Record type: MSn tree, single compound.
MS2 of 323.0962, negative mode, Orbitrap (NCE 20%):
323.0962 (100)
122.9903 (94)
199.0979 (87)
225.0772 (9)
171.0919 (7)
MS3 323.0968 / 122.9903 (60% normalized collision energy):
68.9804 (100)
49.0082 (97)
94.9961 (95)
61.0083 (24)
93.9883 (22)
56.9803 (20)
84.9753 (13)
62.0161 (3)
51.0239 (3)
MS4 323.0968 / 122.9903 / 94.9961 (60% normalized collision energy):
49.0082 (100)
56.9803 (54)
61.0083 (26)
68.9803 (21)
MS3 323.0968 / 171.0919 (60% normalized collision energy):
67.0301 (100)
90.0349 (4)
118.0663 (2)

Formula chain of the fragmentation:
C17H15N4OS-, minus C11H12N4 gives C6H3OS-, minus CO gives C5H3S-
Question: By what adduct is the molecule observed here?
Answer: [M-H]-
Question: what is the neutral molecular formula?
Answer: C17H16N4OS
Question: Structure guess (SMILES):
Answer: CC(=NNC(=O)Cc1cccs1)c1ccc(-n2ccnc2)cc1
